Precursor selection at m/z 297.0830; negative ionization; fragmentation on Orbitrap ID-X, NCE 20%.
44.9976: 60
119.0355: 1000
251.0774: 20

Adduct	[M+HCOO]-
Neutral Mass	252.0859
Formula	C10H12N4O4
Precursor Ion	C11H13N4O6-
Fragments	119.0355 C4H7O4-
Np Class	Carbohydrates; Nucleosides; Purine nucleos(t)ides
Name	Nebularine
Smiles	OCC1OC(n2cnc3cncnc32)C(O)C1O
Reported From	Phellinus igniarius, Streptomyces yokosukanensis, Streptomyces sparsogenes
